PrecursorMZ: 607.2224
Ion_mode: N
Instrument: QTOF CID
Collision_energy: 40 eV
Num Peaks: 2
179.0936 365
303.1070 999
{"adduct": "[2M-H]-", "formula": "C12H15F3N4O2", "fragments": "303.1070 C12H14F3N4O2-; 179.0936 C8H11N4O-", "smiles": "Nc1nc(O)cc(C2CCN(C(=O)CCC(F)(F)F)C2)n1"}
